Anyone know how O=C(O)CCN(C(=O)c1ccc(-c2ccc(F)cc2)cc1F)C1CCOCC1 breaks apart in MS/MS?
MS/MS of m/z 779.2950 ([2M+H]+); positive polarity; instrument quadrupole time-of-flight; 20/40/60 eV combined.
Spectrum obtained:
114.091; 3 "C6H12NO+"
288.083; 14 "C16H12F2NO2+"
372.140; 10 "C21H20F2NO3+"
390.151; 100 "C21H22F2NO4+"
